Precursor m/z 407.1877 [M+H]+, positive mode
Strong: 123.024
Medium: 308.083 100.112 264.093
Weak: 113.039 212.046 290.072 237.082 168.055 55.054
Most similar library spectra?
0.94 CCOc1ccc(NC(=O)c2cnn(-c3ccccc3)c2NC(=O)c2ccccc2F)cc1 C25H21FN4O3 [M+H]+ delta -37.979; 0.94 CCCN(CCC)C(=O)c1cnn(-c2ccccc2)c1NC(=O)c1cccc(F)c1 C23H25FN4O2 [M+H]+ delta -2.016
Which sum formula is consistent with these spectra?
C23H23FN4O2
Translate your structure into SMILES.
O=C(Nc1c(C(=O)N2CCCCCC2)cnn1-c1ccccc1)c1cccc(F)c1
Instrument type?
Orbitrap ID-X
Collision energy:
60% (normalized)
